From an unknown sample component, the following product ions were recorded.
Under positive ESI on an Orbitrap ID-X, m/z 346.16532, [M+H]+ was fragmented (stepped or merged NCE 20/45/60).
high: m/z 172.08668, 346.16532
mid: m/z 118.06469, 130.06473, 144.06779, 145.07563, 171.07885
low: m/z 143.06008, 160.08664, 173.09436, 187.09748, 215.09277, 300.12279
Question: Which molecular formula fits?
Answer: C20H19N5O
Question: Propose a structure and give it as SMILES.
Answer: Cn1nccc1-c1ccc(CNC(=O)Cn2ccc3ccccc32)cn1
